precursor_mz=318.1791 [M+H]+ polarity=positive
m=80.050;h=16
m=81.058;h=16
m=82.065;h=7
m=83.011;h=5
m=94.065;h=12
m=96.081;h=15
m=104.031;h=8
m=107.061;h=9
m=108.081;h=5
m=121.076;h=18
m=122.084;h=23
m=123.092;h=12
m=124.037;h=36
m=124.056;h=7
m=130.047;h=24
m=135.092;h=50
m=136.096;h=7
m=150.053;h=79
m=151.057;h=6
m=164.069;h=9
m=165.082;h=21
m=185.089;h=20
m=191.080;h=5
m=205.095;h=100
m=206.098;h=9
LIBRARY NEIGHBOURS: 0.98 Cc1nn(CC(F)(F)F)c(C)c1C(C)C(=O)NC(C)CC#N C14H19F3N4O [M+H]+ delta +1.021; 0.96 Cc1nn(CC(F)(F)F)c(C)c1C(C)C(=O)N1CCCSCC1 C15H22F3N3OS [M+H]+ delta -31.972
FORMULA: C15H22F3N3O
GROUPS: amide, pyrazole, trifluoromethyl
SMILES: c1(C)nn(CC(F)(F)F)c(C)c1C(C)C(=O)NCCC(=C)C
INSTRUMENT: Bruker timsTOF Pro 2
COLLISION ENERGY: 60 eV
CCS: 176.0
